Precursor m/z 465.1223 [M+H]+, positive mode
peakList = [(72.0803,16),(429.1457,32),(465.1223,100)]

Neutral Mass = 464.1151
Candidate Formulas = C18H18ClF5N6O (-0.1 ppm), C22H28Cl2F2O2S (-1.1 ppm), C24H21F4O3P (-3.1 ppm), C21H25N2O6PS (-4.5 ppm); 191 CHNOPSFCl formulas within 5 ppm
Formula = C18H18ClF5N6O
Class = Diazines / Pyrimidines and pyrimidine derivatives
Groups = secondary amine, benzene ring, pyrimidine, trifluoromethyl, aryl fluoride, aryl chloride
Smiles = CNCCCOc1cc(F)c(-c2c(Cl)nc3ncnn3c2NC(C)C(F)(F)F)c(F)c1
Name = Cevipabulin
Instrument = Orbitrap ID-X
Collision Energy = 20% (normalized)
